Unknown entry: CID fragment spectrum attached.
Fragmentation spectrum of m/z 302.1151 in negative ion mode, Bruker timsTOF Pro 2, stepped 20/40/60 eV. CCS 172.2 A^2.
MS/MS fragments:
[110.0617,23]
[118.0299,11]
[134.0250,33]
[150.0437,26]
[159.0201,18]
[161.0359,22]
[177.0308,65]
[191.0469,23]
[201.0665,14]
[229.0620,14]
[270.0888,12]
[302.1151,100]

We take [M-H]-, so the intact neutral weighs 302.1151 + 1.0073 = 303.1224 Da.
For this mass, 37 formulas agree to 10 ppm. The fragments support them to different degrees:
C15H17N3O4 +1.6 ppm, 95%
C10H18ClN7O2 +4.4 ppm, 85%
C9H18N7O3P +5.0 ppm, 89%
Top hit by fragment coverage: C15H17N3O4 [+1.6 ppm, RDBE 9]
Subformula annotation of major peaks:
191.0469 C9H7N2O3-, loss of C6H9NO
177.0308 C8H5N2O3-, loss of C7H11NO
150.0437 C7H6N2O2-, loss of C8H10NO2
134.0250 C7H4NO2-, loss of C8H12N2O2
110.0617 C6H8NO-, loss of C9H8N2O3
Our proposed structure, COc1ccc(C(N)=O)cc1NC(=O)Cc1c(C)noc1C, matches the formula C15H17N3O4.
